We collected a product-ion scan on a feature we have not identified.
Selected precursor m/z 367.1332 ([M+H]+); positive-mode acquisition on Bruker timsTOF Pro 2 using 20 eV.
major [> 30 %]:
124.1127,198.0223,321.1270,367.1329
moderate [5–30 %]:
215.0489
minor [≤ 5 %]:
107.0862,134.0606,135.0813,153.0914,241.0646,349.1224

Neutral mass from [M+H]+: 367.1332 - 1.0073 = 366.1259 Da.
109 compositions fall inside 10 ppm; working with C17H22N2O5S (+2.7 ppm; RDBE 8).
Given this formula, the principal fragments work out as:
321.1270 C16H21N2O3S+, loss of formic acid (or H2O + CO) (CH2O2)
198.0223 C8H8NO3S+, loss of C9H15NO2
135.0813 C9H11O+, loss of C8H12N2O4S
124.1127 C8H14N+, loss of C9H9NO5S
Fragment-to-structure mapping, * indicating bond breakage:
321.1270 *C1CC2CCCCC2N1C(=O)c1ccc(S(=O)(=O)NC)cc1
198.0223 *C(=O)c1ccc(S(=O)(=O)NC)cc1
124.1127 *C1CC2CCCCC2N1*
Structure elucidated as CNS(=O)(=O)c1ccc(C(=O)N2C(C(=O)O)CC3CCCCC32)cc1; its formula is C17H22N2O5S.
